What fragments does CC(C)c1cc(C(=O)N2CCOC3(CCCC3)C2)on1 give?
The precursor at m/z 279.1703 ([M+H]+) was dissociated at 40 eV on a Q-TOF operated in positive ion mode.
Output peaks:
low (<5%): 70.029 [C3H4NO+], 142.123 [C8H16NO+], 137.071 [C7H9N2O+], 112.076 [C6H10NO+], 111.055 [C5H7N2O+]
mid (5-30%): 68.013 [C3H2NO+], 138.055 [C7H8NO2+], 182.082 [C9H12NO3+], 72.045 [C3H6NO+], 181.098 [C9H13N2O2+], 77.039 [C6H5+], 110.060 [C6H8NO+], 110.097 [C7H12N+]
high (>30%): 81.070 [C6H9+], 79.054 [C6H7+], 139.051 [C6H7N2O2+]
CCS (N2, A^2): 169.0
